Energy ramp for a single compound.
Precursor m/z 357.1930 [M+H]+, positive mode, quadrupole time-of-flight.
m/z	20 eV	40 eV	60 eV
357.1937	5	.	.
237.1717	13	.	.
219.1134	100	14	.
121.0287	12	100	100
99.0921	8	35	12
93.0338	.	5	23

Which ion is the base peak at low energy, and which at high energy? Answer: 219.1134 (C12H15N2O2+) and 121.0287 (C7H5O2+), respectively.
Formula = C19H24N4O3
Smiles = C(c1nc(C2CCCC2)no1)N1CCN(C(=O)c2ccc(O)cc2)CC1
Name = 4-{4-[(3-cyclopentyl-1,2,4-oxadiazol-5-yl)methyl]piperazine-1-carbonyl}phenol
